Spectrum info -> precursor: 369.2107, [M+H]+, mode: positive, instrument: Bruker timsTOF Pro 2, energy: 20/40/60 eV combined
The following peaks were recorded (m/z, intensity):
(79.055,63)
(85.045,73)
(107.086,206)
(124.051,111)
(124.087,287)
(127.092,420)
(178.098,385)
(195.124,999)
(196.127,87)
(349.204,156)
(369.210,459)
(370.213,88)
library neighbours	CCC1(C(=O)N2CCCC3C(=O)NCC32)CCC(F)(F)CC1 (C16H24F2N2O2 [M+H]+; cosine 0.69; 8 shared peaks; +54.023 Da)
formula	C18H26F2N4O2
precursor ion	C18H27F2N4O2+
fragments	195.124 C9H15N4O+, 178.098 C9H12N3O+, 127.092 C8H12F+, 124.087 C6H10N3+, 107.086 C8H11+
rdbe	7
smiles	CC1CC(NC(=O)C2CC(F)(F)CCC2(C)C)C(=O)N1c1cnn(C)c1
